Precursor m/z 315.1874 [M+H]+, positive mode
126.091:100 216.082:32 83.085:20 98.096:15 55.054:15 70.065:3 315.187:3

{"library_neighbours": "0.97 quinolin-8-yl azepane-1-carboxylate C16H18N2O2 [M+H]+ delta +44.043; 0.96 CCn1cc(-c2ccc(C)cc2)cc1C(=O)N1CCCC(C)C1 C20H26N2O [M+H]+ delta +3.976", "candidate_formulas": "C21H27Cl (0.0 ppm), C10H26N4O7 (-0.1 ppm), C19H23FN2O (+2.2 ppm), C9H21F3N8O (+3.4 ppm), C11H22N8O3 (-4.3 ppm); 12 CHNOPSFCl formulas within 5 ppm", "formula": "C19H23FN2O", "smiles": "CCn1cc(-c2ccc(F)cc2)cc1C(=O)N1CCCCCC1", "name": "1-[1-ETHYL-4-(4-FLUOROPHENYL)-1H-PYRROLE-2-CARBONYL]AZEPANE", "instrument": "Orbitrap ID-X", "collision_energy": "NCE 30%"}
